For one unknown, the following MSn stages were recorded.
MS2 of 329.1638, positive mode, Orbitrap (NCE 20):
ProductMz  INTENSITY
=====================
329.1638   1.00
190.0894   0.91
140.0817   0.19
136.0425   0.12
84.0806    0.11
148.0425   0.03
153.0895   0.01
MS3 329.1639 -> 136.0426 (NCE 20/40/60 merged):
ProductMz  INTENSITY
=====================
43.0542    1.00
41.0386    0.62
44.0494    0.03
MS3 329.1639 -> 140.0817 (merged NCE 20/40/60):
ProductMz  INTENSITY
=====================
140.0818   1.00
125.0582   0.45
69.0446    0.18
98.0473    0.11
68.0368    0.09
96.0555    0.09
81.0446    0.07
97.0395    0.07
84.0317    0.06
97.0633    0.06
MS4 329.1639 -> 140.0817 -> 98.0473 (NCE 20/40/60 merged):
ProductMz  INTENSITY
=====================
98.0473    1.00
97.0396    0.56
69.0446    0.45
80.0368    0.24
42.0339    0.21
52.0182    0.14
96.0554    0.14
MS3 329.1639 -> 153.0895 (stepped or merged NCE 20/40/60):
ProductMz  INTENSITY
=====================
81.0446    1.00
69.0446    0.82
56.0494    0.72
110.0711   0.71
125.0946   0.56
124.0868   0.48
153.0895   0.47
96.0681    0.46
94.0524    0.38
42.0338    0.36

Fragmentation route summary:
C14H25N4O3S+ -(C10H15N3O)-> C4H10NO2S+
C14H25N4O3S+ -(C8H15NO2S)-> C6H10N3O+ -(C2H4N)-> C4H6N2O+
C14H25N4O3S+ -(C7H14NO2S)-> C7H11N3O+
- Name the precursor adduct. [M+H]+
- From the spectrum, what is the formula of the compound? C14H24N4O3S
- SMILES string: CCCS(=O)(=O)N1CCCC(Oc2nccnc2N(C)C)C1
